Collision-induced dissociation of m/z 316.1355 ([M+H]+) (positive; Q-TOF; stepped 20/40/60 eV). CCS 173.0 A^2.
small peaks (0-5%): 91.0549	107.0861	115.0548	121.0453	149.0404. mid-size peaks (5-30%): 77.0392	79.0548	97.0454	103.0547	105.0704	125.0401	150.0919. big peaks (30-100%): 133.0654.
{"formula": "C18H18FNO3", "smiles": "CCc1ccccc1C(=O)NC(CC(=O)O)c1ccc(F)cc1"}
